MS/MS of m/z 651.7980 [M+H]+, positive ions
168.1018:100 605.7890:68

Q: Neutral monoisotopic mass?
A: 650.7901
Q: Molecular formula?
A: C15H12I3NO4
Q: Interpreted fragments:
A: 605.7890 C14H11I3NO2+
Q: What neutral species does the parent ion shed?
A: CH2O2 (formic acid (or H2O + CO)) to 605.7890
Q: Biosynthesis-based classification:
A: Amino acids and Peptides; Small peptides
Q: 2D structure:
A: NC(Cc1cc(I)c(Oc2ccc(O)c(I)c2)c(I)c1)C(=O)O
Q: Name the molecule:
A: liothyronine
Q: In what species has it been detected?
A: Homo sapiens
Q: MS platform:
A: Orbitrap ID-X
Q: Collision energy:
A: 20% (normalized)
